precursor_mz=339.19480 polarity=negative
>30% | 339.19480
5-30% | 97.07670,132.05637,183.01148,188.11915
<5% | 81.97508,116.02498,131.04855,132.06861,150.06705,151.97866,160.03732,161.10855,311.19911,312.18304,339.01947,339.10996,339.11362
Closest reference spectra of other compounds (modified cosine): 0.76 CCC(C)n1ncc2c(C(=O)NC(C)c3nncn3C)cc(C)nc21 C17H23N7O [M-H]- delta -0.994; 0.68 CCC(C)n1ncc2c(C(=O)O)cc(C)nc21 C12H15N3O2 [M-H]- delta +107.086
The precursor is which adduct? [M-H]-
Formula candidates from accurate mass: C10H26ClFN10 (+1.9 ppm), C18H24N6O (+2.7 ppm), C20H30F2S (-4.6 ppm), C10H28N8O3S (+4.6 ppm); 16 CHNOPSFCl formulas within 5 ppm
Which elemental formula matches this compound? C18H24N6O
What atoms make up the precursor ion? C18H23N6O-
Main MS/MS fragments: 188.11915 C11H14N3-, 132.05637 C7H6N3-, 97.07670 C5H9N2-
Q: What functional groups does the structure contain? amide, pyridine, pyrazole
Structure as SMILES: CCC(C)n1ncc2c(C(=O)Nc3c(C)nn(C)c3C)cc(C)nc21
What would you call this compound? 1-(butan-2-yl)-6-methyl-N-(1,3,5-trimethyl-1H-pyrazol-4-yl)-1H-pyrazolo[3,4-b]pyridine-4-carboxamide
MS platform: Orbitrap ID-X
CE: NCE 20/45/60 merged
